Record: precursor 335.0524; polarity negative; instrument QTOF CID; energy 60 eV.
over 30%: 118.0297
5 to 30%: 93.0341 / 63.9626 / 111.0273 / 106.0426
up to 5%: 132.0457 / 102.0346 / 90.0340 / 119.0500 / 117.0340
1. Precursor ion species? [M-H]-
2. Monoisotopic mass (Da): 336.0602
3. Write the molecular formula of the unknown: C15H16N2O3S2
4. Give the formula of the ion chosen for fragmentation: C15H15N2O3S2-
5. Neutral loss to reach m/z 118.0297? C8H11NO2S2
6. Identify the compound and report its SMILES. CCc1ccsc1CNS(=O)(=O)Cc1noc2ccccc12
